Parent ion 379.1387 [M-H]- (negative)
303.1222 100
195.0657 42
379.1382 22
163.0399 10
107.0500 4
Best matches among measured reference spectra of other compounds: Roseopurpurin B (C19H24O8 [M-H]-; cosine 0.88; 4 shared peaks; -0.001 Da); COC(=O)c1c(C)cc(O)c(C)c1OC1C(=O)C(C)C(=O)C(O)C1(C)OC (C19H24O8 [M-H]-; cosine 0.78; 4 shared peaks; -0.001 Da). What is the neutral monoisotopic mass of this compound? 380.1471. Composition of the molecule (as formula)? C19H24O8. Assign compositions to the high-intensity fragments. 303.1222 C17H19O5-, 195.0657 C10H11O4-, 163.0399 C9H7O3-. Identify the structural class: Benzenoids > Benzene and substituted derivatives > Benzoic acids and derivatives. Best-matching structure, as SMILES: COC(=O)c1c(C)cc(OC2=C(C)C(=O)C(O)C(C)(OC)C2O)c(C)c1O. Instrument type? Orbitrap ID-X. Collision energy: NCE 20.
